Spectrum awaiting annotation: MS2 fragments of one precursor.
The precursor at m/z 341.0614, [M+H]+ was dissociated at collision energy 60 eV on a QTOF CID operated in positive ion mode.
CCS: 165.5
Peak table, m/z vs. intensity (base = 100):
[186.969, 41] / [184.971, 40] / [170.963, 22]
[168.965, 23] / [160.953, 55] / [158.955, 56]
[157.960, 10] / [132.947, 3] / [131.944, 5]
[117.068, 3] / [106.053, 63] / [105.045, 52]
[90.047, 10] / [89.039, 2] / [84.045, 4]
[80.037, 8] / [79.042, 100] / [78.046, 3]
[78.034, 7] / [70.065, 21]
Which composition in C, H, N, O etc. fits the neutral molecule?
C13H17BrN4O2
Identify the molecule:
N-{1-[1-(4-bromo-1H-pyrazol-1-yl)cyclopropanecarbonyl]pyrrolidin-3-yl}acetamide
Top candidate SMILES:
CC(=O)NC1CCN(C(=O)C2(n3cc(Br)cn3)CC2)C1
